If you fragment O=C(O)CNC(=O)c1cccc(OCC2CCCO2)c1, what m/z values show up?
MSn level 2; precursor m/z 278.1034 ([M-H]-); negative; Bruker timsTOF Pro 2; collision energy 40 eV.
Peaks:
92.0266 | 100 <C6H4O->; 93.0340 | 11 <C6H5O->; 106.0411 | 6 <C7H6O->; 121.0298 | 6 <C7H5O2->; 122.0612 | 5 <C7H8NO->
148.0405 | 26 <C8H6NO2->; 150.0563 | 31 <C8H8NO2->; 177.0915 | 18 <C11H13O2->
CCS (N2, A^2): 171.5
